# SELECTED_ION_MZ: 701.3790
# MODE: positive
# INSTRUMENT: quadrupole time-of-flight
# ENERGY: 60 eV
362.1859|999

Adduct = [2M+Na]+
Formula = C20H25N3O2
Rdbe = 10
